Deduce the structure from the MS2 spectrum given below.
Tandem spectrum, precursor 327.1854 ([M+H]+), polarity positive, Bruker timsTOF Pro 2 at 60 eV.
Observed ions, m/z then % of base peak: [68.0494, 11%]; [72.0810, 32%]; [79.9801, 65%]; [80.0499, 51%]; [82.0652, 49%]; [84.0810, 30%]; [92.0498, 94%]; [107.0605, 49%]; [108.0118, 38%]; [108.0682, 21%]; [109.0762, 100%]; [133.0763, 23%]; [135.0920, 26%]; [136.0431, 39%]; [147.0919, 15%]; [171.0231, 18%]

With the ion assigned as [M+H]+, the free molecule has mass 327.1854 - 1.0073 = 326.1781.
Mass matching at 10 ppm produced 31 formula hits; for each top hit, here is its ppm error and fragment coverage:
C13H20F2N8 +0.7 ppm, 90%
C15H26N4O2S +1.5 ppm, 97%
C20H23FN2O -4.0 ppm, 88%
C17H24F2N2O2 -7.5 ppm, 88%
m/z 79.9801 cannot arise from C13H20F2N8, but from C15H26N4O2S it is readily H2NO2S+.
C15H26N4O2S (+1.5 ppm, RDBE 5) gives the best fit to the product ions.
Working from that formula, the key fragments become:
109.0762 C6H9N2+, loss of C9H18N2O2S
92.0498 C6H6N+, loss of C9H21N3O2S
82.0652 C5H8N+, loss of C10H19N3O2S
80.0499 C5H6N+, loss of C10H21N3O2S
79.9801 H2NO2S+, loss of C15H25N3
Cleaved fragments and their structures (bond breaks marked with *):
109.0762 *Nc1cccc(C)n1
92.0498 *c1cccc(C)n1
82.0652 *C1CCN(*)CC1
Solution: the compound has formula C15H26N4O2S and SMILES CCN(CC)S(=O)(=O)N1CCC(Nc2cccc(C)n2)CC1.
